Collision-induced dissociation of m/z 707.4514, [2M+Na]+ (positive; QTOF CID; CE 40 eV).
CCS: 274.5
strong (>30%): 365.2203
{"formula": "C21H30N2O2", "fragments": "365.2203 C21H30N2NaO2+", "rdbe": "8"}
